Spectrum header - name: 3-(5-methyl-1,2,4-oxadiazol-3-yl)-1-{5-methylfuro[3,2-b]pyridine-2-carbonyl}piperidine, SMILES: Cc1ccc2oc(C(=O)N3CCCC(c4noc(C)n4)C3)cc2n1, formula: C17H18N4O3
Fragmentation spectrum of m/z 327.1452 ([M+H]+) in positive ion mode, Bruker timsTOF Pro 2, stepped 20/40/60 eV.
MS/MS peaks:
mz 327.146 intens 100
mz 285.135 intens 21
mz 270.124 intens 5
mz 194.093 intens 5
mz 162.055 intens 8
mz 160.040 intens 90
mz 134.061 intens 21
mz 106.065 intens 5
mz 104.050 intens 19
mz 77.039 intens 6
